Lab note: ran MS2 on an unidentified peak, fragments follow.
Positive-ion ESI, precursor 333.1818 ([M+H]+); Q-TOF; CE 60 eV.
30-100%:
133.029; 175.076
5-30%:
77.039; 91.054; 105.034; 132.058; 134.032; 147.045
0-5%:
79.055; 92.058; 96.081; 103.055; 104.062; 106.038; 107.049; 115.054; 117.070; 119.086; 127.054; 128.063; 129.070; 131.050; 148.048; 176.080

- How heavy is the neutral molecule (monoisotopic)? 332.1736
- Best-matching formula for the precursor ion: C18H25N2O4+
- Identify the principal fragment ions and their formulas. 175.076 C11H11O2+; 133.029 C8H5O2+; 105.034 C7H5O+
- What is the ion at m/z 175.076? C11H11O2+
- Going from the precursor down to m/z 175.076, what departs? C7H14N2O2
- Diagnostic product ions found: 105.034 = benzoyl, 77.039 = phenyl
- What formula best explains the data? C18H24N2O4
- From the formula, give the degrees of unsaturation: 8
- Groups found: amide; alcohol; benzene ring; piperidine
- Annotated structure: CC1(C)COc2c(C(=O)N3CCCC(O)(CC(N)=O)C3)cccc21
- What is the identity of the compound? 2-[1-(3,3-dimethyl-2,3-dihydro-1-benzofuran-7-carbonyl)-3-hydroxypiperidin-3-yl]acetamide
